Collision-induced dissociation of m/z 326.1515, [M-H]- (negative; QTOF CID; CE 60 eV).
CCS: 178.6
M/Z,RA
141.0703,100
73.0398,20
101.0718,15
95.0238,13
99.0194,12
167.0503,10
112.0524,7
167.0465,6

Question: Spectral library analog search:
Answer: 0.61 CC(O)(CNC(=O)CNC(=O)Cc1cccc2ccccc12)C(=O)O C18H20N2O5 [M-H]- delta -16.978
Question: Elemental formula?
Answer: C18H21N3O3
Question: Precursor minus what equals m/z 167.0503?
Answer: C6H13N3O2
Question: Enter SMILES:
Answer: CCN(CC(N)=O)C(=O)CNC(=O)Cc1cccc2ccccc12
